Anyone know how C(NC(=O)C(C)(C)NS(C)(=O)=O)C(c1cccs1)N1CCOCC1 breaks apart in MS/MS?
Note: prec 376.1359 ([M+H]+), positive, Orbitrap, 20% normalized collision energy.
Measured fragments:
(289.068, 999) "C11H17N2O3S2+"
(126.037, 348) "C6H8NS+"
(136.042, 104) "C4H10NO2S+"
(376.136, 76) "C15H26N3O4S2+"
(58.065, 56) "C3H8N+"
(88.075, 44) "C4H10NO+"
(191.048, 40) "C6H11N2O3S+"
(151.057, 31) "C9H11S+"
